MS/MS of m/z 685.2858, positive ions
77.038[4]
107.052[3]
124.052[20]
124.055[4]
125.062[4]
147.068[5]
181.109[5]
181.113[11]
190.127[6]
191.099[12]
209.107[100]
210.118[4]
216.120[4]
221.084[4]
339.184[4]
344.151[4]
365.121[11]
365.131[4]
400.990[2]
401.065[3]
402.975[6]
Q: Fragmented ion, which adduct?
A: [2M+H]+
Q: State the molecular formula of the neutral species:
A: C19H19FN2O3
Q: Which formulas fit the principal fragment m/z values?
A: 181.113 C10H14FN2+, 124.055 C7H7FN+, 77.038 C6H5+
Q: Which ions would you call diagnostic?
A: 77.038 = phenyl
Q: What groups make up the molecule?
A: amide; lactam; phenol; benzene ring; aryl fluoride
Q: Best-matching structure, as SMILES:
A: N1(c2ccccc2F)CCC(N(C)C(=O)Cc2cccc(O)c2)C1=O
Q: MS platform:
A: Bruker timsTOF Pro 2
Q: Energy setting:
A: 60 eV
Q: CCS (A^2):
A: 237.4
